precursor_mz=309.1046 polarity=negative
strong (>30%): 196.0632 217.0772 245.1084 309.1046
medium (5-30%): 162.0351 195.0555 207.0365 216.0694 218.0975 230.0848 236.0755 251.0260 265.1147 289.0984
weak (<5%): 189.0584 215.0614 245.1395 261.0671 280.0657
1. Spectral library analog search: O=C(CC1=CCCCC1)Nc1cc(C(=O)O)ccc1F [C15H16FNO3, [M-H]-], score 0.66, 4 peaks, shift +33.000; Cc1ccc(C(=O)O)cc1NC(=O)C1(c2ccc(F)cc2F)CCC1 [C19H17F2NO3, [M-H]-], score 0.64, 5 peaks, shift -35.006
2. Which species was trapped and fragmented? [M-H]-
3. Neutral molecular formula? C15H16F2N2O3
4. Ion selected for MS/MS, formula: C15H15F2N2O3-
5. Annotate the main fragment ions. 289.0984 C15H14FN2O3-; 265.1147 C14H15F2N2O-; 245.1084 C14H14FN2O-; 230.0848 C13H11FN2O-
6. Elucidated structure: CCCNc1c(F)cc2c(=O)c(C(=O)O)cn(CC)c2c1F
7. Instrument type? Orbitrap ID-X
8. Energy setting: 30% (normalized)
